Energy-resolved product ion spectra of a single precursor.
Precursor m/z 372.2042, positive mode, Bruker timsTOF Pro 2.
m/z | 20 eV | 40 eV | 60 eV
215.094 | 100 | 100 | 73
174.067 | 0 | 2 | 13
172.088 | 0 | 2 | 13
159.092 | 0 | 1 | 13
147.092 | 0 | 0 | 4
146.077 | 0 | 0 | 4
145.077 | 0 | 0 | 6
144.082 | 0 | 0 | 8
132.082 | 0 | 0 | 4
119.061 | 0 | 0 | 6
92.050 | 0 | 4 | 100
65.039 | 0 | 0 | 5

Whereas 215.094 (C11H11N4O+) is the most intense fragment under gentle conditions, 92.050 (C6H6N+) prevails under harsh ones.
Adduct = [M+H]+
Formula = C19H25N5O3
Smiles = Cc1ccnc(-n2nc(C)cc2NC(=O)N2CCOC3(CCCOC3)C2)c1
